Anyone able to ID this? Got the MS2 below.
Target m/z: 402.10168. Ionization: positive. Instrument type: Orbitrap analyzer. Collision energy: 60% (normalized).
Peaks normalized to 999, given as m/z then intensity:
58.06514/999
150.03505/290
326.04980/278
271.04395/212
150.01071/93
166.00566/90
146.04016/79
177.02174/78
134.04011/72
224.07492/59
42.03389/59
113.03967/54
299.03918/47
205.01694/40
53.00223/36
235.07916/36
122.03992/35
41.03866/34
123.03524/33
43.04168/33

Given [M+H]+, one obtains M = 402.10168 - 1.0073 = 401.0944 Da.
Of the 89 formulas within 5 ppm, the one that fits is C20H17ClFN3O3 (+0.4 ppm, RDBE 13).
Peak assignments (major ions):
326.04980 C17H10ClFN3O+, loss of C3H8O2
299.03918 C16H9ClFN2O+, loss of C4H9NO2
271.04395 C15H9ClFN2+, loss of C5H9NO3
177.02174 C9H6ClN2+, loss of C11H12FNO3
58.06514 C3H8N+, loss of C17H10ClFN2O3
53.00223 C3HO+, loss of C17H17ClFN3O2
42.03389 C2H4N+, loss of C18H14ClFN2O3
Fragment-to-structure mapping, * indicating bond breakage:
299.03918 *c1cc(-c2ccc(Cl)cc2)nn(-c2cccc(F)c2)c1=O
58.06514 *CC(C)N*
Pretty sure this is c1(C(=O)NC(C)CO)cc(-c2ccc(Cl)cc2)nn(-c2cccc(F)c2)c1=O - formula checks out as C20H17ClFN3O3.
